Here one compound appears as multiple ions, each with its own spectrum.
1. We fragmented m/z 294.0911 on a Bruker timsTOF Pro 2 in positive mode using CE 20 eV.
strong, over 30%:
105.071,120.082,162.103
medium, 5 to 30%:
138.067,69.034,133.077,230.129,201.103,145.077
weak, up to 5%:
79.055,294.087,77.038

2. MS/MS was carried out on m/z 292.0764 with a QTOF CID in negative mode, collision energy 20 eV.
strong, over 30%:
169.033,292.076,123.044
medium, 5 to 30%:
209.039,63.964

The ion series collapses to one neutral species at 293.0838 from 294.0911 as [M+H]+, 293.0837 from 292.0764 as [M-H]-.
Formula: C13H15N3O3S
Fragments: from the [M-H]- precursor, 169.033 C8H9O2S-, 63.964 O2S-
Smiles: Cc1cccc(CS(=O)(=O)Nc2noc(C3CC3)n2)c1
